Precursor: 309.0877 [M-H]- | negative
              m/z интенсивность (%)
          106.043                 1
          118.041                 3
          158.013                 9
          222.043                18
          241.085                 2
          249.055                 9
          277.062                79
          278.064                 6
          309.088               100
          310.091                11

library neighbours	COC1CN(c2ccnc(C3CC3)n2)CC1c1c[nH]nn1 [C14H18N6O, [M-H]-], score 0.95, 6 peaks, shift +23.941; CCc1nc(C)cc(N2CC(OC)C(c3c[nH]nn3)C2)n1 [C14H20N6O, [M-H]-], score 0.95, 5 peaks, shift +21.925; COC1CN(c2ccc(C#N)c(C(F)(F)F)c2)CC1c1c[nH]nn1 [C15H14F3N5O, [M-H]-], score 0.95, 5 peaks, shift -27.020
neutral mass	310.0945
formula	C12H15ClN6O2
fragments	277.062 C11H10ClN6O-; 222.043 C10H9ClN3O-; 158.013 C5H5ClN3O-
neutral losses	CH4O (methanol) to 277.062
rdbe	8
groups	methoxy, pyrrolidine, pyrimidine, aryl chloride
smiles	COc1ncc(Cl)c(N2CC(OC)C(c3c[nH]nn3)C2)n1
instrument	Bruker timsTOF Pro 2
collision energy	20 eV
ccs	174.8
